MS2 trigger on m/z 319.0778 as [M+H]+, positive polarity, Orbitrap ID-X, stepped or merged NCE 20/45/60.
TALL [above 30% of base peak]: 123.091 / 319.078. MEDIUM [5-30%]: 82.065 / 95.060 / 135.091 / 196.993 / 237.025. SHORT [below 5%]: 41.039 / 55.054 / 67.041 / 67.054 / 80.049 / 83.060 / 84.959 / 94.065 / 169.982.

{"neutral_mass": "318.0706", "candidate_formulas": "C8H14F3N4O4P (+0.1 ppm), C15H15ClN4S (-0.2 ppm), C11H16FN4O2PS (-3.3 ppm); 39 CHNOPSFCl formulas within 5 ppm", "formula": "C15H15ClN4S", "precursor_ion": "C15H16ClN4S+", "fragments": "237.025 C11H10ClN2S+, 196.993 C8H6ClN2S+, 135.091 C8H11N2+, 123.091 C7H11N2+, 95.060 C5H7N2+", "rdbe": "10", "smiles": "Cc1nccn1CC1CN(c2nc3ccc(Cl)cc3s2)C1", "name": "6-chloro-2-{3-[(2-methyl-1H-imidazol-1-yl)methyl]azetidin-1-yl}-1,3-benzothiazole"}
